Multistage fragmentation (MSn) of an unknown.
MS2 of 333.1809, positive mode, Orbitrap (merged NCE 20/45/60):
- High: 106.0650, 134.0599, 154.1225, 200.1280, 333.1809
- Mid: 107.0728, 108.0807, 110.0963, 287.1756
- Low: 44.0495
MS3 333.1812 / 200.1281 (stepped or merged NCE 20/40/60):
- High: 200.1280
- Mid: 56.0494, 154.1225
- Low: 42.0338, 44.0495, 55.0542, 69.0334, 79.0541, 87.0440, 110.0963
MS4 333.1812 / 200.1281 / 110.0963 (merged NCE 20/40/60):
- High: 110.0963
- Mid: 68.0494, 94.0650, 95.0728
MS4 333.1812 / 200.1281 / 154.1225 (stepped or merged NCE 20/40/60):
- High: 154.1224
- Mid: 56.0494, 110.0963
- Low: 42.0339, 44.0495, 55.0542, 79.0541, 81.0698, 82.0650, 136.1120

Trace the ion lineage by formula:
C18H25N2O4+, minus C8H7NO gives C10H18NO3+, minus C3H6O3 gives C7H12N+
C18H25N2O4+, minus C8H7NO gives C10H18NO3+, minus CH2O2 gives C9H16NO+
1. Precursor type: [M+H]+
2. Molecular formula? C18H24N2O4
3. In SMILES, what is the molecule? O1C(C(=O)O)CCC1C1CCN(C(=O)Cc2cnccc2C)CC1
